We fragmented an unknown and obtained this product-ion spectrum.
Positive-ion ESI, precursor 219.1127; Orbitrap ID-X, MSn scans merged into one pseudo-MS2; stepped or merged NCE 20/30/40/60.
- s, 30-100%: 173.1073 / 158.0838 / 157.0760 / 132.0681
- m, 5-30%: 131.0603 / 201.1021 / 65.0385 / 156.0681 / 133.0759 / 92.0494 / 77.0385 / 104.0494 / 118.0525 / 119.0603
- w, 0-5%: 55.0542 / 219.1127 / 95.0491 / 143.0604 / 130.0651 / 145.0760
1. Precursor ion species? [M+H]+
2. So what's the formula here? C12H14N2O2
3. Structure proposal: CC(C)(Cc1nc2ccccc2[nH]1)C(=O)O
